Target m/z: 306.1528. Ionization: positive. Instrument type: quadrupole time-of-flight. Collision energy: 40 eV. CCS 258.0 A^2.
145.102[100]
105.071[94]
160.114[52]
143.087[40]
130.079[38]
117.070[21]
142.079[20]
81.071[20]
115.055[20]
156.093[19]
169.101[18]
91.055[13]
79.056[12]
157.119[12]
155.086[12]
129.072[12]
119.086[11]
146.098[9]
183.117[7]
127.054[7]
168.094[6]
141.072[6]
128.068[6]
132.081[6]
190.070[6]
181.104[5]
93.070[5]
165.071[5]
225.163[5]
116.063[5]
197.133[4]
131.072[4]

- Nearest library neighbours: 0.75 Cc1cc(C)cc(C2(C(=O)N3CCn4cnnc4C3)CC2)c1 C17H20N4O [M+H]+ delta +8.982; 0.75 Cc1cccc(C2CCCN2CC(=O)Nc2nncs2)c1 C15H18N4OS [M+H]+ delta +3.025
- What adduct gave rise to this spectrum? [M+H]+
- What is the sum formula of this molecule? C17H23NO2S
- Structure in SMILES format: Cc1cccc(C2C(C)CN2S(=O)(=O)CC2CC23CC3)c1
